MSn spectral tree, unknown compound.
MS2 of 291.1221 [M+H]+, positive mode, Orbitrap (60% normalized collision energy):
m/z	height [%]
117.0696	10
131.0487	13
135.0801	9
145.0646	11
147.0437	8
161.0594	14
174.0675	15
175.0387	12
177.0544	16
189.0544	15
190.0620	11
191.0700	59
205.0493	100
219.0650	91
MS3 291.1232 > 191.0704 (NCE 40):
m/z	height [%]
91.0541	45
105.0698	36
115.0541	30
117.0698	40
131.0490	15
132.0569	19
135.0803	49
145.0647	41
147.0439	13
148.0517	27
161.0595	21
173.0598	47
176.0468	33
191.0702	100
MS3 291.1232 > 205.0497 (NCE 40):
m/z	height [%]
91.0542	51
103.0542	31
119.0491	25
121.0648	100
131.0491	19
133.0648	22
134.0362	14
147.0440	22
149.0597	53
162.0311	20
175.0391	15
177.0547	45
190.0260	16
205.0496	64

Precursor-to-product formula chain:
C16H19O5+ -(C5H8O2)-> C11H11O3+
C16H19O5+ -(C5H10O)-> C11H9O4+
1. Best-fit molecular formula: C16H18O5
2. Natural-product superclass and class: Shikimates and Phenylpropanoids > Coumarins
3. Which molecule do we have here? (-)-Toddanol
4. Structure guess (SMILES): C=C(C)C(O)Cc1c(OC)cc2oc(=O)ccc2c1OC
5. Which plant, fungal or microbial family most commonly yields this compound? Rutaceae
